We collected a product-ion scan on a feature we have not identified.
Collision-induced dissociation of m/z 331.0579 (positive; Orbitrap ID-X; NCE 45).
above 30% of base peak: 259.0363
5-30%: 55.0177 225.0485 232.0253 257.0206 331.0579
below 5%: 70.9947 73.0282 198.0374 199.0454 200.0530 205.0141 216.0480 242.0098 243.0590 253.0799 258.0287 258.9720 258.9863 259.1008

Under [M+H]+, neutral M equals 331.0579 - 1.0073 = 330.0506 Da.
The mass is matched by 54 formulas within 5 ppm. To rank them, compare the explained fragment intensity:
C10H13F3N2O5S +2.7 ppm, 99%
C16H14N2O2S2 +2.9 ppm, 99%
C12H11FN2O8 +2.1 ppm, 96%
Fragment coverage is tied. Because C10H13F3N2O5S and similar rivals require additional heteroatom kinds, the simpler C16H14N2O2S2 is chosen (+2.9 ppm; RDBE 11).
Interpretation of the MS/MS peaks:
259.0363 C13H11N2S2+, loss of C3H4O2
257.0206 C13H9N2S2+, loss of C3H6O2 (methyl acetate or propionic acid)
242.0098 C13H8NS2+, loss of C3H7NO2
225.0485 C13H9N2S+, loss of C3H6O2S
73.0282 C3H5O2+, loss of C13H10N2S2
55.0177 C3H3O+, loss of C13H12N2OS2
What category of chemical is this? Organoheterocyclic compounds > Thienopyrimidines
The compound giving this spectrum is TTP 22, C16H14N2O2S2, SMILES C(CSc1ncnc2scc(-c3ccc(C)cc3)c12)C(=O)O.
